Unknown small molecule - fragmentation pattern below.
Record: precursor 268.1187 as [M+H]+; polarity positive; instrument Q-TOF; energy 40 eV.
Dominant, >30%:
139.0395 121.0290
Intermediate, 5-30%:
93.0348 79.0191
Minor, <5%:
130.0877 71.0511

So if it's [M+H]+, the molecule itself is 268.1187 - 1.0073 = 267.1114 Da.
Only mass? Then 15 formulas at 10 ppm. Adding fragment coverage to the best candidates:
C10H18FNO6 -1.5 ppm, 57%
C13H17NO5 +2.8 ppm, 100%
C11H14FN5O2 -6.5 ppm, 100%
C12H18N3O2P -8.4 ppm, 100%
Tie-break: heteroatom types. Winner C13H17NO5 (+2.8 ppm, RDBE 6); runner-up C11H14FN5O2 needs more element kinds.
Observed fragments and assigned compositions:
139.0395 C7H7O3+, loss of C6H11NO2
121.0290 C7H5O2+, loss of C6H13NO3
93.0348 C6H5O+, loss of C7H13NO4
79.0191 C5H3O+, loss of C8H15NO4
Fragment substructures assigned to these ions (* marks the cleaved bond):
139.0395 *Cc1cc(C(=O)O)c(C)o1
121.0290 *Cc1cc(C(*)=O)c(C)o1
93.0348 *Cc1cc(*)c(C)o1
79.0191 *c1cc(*)c(C)o1
Verdict: 2-methyl-5-{[N-methyl-1-(oxolan-2-yl)formamido]methyl}furan-3-carboxylic acid, formula C13H17NO5, SMILES CN(Cc1cc(C(=O)O)c(C)o1)C(=O)C1CCCO1.
